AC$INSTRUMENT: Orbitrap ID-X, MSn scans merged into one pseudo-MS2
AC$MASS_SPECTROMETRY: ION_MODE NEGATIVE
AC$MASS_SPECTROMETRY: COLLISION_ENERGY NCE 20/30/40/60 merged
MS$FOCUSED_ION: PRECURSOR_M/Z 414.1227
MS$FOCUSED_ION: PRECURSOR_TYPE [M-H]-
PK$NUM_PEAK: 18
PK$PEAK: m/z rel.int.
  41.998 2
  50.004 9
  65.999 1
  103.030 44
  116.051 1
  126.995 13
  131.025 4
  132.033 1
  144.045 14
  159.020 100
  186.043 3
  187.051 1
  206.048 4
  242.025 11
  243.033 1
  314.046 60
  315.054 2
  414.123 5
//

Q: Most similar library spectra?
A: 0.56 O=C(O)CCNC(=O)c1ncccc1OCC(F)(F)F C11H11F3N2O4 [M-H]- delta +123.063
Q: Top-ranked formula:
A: C21H22ClN3O4
Q: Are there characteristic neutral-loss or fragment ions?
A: 41.998 = cyanate
Q: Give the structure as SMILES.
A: CC(Oc1ccccc1Cl)C(=O)Nc1ccc2onc(CN3CCOCC3)c2c1
